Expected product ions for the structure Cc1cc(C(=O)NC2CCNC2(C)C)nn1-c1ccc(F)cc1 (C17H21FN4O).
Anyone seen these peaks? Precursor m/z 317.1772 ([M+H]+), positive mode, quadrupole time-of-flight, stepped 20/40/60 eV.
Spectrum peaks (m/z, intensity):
98.0971 (6) [C6H12N+]
134.0407 (7)
148.0564 (3)
160.0436 (17) [C9H5FN2+]
202.0781 (8) [C11H9FN3+]
203.0628 (100) [C11H8FN2O+]
220.0888 (5) [C11H11FN3O+]
232.0886 (3) [C12H11FN3O+]
288.1512 (11) [C16H19FN3O+]
300.1518 (17) [C17H19FN3O+]
317.1778 (74) [C17H22FN4O+]
Ion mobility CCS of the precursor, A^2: 182.6
